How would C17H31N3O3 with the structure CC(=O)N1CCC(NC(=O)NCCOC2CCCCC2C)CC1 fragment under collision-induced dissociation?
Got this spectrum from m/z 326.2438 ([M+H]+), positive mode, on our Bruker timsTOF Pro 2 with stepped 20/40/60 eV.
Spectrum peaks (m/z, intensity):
intense (>30%):
84.0808 / 126.0917 / 127.0871 / 143.1184 / 158.1548 / 169.0976 / 212.1399 / 230.1503
moderate (5-30%):
97.1012 / 326.2440
faint (<5%):
62.0601 / 87.0554
CCS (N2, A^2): 183.6
